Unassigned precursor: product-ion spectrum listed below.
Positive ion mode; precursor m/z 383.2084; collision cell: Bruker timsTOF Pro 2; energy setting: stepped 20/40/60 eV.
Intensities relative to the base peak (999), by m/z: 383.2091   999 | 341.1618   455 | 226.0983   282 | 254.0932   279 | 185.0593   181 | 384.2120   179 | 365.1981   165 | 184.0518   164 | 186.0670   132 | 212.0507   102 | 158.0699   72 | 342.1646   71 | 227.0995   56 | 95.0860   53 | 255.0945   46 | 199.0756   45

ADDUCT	[M+H]+
NEUTRAL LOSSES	H2O (water) to 365.1981, C3H6 (propene) to 341.1618
FORMULA	C21H26N4O3
GROUPS	amide, alcohol, pyridine, pyrrolidine, furan, pyrazole
SMILES	CCC1(CO)CCCN1C(=O)c1cc(-c2ccco2)nc2c1cnn2C(C)C
